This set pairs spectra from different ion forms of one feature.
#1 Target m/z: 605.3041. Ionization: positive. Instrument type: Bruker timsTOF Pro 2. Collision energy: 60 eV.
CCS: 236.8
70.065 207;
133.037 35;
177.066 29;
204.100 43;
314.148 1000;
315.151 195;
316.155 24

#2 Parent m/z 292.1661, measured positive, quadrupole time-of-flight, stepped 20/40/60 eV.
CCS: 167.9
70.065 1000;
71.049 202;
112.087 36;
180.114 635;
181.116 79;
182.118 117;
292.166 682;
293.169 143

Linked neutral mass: 291.1574 from 605.3041 as [2M+Na]+; 291.1588 from 292.1661 as [M+H]+
- Give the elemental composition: C15H21N3O3
- Top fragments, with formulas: from the [2M+Na]+ precursor, 314.148 C15H21N3NaO3+, 204.100 C10H15NNaO2+, 133.037 C5H6N2NaO+, 70.065 C4H8N+
- What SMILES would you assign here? O=C(CC1CCCO1)N1CCCC1c1noc(C2CC2)n1
